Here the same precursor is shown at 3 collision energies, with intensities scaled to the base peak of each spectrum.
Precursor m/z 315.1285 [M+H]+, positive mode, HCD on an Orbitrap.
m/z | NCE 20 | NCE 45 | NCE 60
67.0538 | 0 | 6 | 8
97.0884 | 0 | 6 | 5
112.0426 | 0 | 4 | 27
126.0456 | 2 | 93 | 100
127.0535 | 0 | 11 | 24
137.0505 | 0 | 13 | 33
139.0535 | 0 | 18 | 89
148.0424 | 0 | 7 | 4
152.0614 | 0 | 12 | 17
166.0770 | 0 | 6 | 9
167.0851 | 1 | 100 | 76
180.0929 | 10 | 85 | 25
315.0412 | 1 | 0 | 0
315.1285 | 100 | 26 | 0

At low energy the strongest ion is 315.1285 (C13H20FN4O2S+), but at high energy 126.0456 (C5H5FN3+) outgrows it.
Write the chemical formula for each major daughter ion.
180.0929 C9H11FN3+, 152.0614 C7H7FN3+, 137.0505 C7H6FN2+, 126.0456 C5H5FN3+
Which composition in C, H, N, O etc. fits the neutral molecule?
C13H19FN4O2S
Give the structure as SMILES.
CN(C1CCCN(c2ncncc2F)C1)S(=O)(=O)C1CC1
